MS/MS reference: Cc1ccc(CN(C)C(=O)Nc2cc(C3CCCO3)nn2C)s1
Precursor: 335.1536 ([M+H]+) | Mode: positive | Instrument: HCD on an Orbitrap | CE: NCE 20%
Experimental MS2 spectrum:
111.0259;24 | 176.0819;9 | 194.0923;100
335.1540;16
